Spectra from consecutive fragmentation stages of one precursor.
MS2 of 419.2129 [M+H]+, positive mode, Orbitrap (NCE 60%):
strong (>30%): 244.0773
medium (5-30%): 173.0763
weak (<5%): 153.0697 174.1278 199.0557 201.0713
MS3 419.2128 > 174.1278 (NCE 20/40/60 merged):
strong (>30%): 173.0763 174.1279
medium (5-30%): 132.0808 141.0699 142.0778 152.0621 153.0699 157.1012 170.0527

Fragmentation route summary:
C26H28FN2O2+ -(C14H12FNO2)-> C12H16N+
{"formula": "C26H27FN2O2", "class": "Benzene and substituted derivatives / Diphenylethers", "smiles": "Cc1cc(C)cc(C2CCCN2Cc2ccc(Oc3ccc(C(N)=O)cc3F)cc2)c1", "name": "Aticaprant"}
